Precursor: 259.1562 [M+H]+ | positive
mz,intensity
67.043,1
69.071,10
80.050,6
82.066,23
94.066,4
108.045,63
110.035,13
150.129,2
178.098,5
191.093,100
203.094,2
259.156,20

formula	C14H18N4O
precursor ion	C14H19N4O+
groups	amide, pyrazole
smiles	CC(C1CC1)n1cc(NC(=O)c2cccn2C)cn1
instrument	Bruker timsTOF Pro 2
collision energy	20/40/60 eV combined
